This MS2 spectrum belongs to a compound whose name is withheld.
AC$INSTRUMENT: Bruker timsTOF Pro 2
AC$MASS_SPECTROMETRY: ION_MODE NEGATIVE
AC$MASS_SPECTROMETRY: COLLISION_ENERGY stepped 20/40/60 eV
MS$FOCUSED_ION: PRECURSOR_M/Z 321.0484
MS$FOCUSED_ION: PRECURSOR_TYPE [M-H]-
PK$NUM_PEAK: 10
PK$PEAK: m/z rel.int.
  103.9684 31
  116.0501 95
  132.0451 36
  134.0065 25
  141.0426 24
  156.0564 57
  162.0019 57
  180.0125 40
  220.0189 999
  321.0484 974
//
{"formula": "C13H14N4O2S2", "smiles": "Cc1ccc(C#N)cc1S(=O)(=O)Nc1nnc(C(C)C)s1"}
